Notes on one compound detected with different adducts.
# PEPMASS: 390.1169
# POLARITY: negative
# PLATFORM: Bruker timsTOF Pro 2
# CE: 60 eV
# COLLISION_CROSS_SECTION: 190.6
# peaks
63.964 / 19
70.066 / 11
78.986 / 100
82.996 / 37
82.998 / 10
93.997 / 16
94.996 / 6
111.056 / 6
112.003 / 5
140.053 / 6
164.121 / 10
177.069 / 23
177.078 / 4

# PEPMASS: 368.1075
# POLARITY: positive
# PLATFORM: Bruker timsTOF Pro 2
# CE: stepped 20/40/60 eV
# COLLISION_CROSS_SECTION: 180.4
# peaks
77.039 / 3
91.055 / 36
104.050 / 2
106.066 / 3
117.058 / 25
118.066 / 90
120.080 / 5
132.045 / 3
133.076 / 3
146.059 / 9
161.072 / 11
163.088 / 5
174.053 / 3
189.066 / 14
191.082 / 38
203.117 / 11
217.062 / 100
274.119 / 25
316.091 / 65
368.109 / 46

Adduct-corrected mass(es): 345.1187 from 390.1169 as [M+HCOO]-, 345.1183 from 368.1075 as [M+Na]+.
Question: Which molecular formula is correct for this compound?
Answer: C14H23N3O3S2
Question: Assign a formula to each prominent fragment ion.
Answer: from the [M+HCOO]- precursor, 177.069 C6H13N2O2S-; 93.997 CH4NO2S-; 82.996 C4H3S-; 78.986 CH3O2S-; 63.964 O2S-
Question: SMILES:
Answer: S(C)(=O)(=O)N1CCC(NC(=O)NC(CC)c2cccs2)CC1
